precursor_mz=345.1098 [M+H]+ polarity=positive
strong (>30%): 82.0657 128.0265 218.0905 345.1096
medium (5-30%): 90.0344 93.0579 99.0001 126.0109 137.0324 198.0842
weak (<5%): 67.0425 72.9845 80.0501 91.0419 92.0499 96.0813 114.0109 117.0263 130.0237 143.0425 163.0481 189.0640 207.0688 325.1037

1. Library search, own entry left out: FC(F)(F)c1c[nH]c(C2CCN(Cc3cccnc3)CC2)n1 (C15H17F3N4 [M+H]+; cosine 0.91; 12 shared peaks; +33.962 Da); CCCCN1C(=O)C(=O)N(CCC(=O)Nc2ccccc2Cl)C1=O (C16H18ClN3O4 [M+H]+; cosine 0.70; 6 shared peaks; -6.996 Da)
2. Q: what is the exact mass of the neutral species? 344.1016
3. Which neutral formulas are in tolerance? C10H22ClFN6S2 (+1.5 ppm), C15H16ClF3N4 (+2.8 ppm), C11H17FN8S2 (+6.9 ppm); 91 CHNOPSFCl formulas within 10 ppm
4. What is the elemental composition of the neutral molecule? C15H16ClF3N4
5. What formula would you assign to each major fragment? 218.0905 C9H11F3N3+; 198.0842 C9H10F2N3+; 128.0265 C6H7ClN+; 126.0109 C6H5ClN+; 82.0657 C5H8N+
6. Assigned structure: FC(F)(F)c1cnc(C2CCN(Cc3cncc(Cl)c3)CC2)[nH]1
7. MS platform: Bruker timsTOF Pro 2
8. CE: stepped 20/40/60 eV
9. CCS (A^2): 173.8
